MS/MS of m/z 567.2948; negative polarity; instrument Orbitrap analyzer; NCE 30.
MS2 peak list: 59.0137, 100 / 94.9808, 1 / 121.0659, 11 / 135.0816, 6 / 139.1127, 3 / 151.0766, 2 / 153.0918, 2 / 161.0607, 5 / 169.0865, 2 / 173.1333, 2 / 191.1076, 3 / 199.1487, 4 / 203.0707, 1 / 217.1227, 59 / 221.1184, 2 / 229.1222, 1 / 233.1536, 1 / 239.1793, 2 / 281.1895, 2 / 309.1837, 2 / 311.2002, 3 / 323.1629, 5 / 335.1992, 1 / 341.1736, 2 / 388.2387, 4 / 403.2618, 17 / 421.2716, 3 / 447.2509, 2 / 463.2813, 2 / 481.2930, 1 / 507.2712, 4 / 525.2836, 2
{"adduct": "[M-H]-", "formula": "C33H44O8", "smiles": "CC(=O)OC1CC2(C)C(CCC3C4(C)C=CC(=O)C(C)C4C(OC(C)=O)C(=O)C32C)C1=C(CCC=C(C)C)C(=O)O", "name": "helvolic acid"}
